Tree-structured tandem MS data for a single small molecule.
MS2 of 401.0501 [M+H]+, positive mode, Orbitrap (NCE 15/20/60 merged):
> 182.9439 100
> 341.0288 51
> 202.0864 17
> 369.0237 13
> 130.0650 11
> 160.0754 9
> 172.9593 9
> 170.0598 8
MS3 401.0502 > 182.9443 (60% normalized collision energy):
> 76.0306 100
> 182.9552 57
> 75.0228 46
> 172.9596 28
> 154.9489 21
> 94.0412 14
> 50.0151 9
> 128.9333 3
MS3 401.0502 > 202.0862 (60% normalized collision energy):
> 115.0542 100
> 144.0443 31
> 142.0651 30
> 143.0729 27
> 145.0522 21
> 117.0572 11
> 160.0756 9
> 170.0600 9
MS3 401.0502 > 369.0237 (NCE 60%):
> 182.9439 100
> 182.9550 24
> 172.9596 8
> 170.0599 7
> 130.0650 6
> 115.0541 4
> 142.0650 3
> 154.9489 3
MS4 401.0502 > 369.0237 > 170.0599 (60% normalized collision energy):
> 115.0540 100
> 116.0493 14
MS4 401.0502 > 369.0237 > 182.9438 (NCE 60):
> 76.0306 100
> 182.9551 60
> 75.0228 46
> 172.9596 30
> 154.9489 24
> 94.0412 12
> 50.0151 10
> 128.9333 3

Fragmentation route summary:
C19H18BrN2O3+ -(C12H14N2O2)-> C7H4BrO+
C19H18BrN2O3+ -(C7H6BrNO)-> C12H12NO2+
C19H18BrN2O3+ -(CH4O)-> C18H14BrN2O2+ -(C7H6BrNO)-> C11H8NO+
C19H18BrN2O3+ -(CH4O)-> C18H14BrN2O2+ -(C11H10N2O)-> C7H4BrO+
Empirical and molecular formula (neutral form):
C19H17BrN2O3
Which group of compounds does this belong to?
Benzenoids > Benzene and substituted derivatives > Benzoic acids and derivatives
Structure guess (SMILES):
COC(=O)C(Cc1c[nH]c2ccccc12)NC(=O)c1ccc(Br)cc1
